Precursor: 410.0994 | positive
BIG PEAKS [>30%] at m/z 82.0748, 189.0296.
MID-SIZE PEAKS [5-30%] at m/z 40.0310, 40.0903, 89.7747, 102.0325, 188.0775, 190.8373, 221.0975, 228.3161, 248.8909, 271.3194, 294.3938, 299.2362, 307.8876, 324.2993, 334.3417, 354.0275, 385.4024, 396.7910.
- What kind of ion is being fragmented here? [M+H]+
- Neutral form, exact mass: 409.0919
- Chemical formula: C15H18F3N3O5S
- Which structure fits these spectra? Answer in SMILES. NC(=O)NC(=O)C1CCC(NS(=O)(=O)c2cccc(OC(F)(F)F)c2)CC1
- Name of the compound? {4-[3-(trifluoromethoxy)benzenesulfonamido]cyclohexanecarbonyl}urea
- Which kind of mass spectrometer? Bruker timsTOF Pro 2
- Energy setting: 60 eV
- CCS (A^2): 271.1
